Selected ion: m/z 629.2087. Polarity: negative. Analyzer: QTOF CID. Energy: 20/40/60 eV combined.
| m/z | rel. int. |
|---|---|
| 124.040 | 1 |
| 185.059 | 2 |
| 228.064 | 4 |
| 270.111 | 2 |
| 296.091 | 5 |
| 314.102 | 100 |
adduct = [2M-H]-
neutral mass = 315.1082
formula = C15H16F3NO3
fragments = 296.091 C15H13F3NO2-; 228.064 C11H9F3NO-
smiles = O=C(O)CCCNC(=O)C1CC1c1ccccc1C(F)(F)F
name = 4-({2-[2-(trifluoromethyl)phenyl]cyclopropyl}formamido)butanoic acid
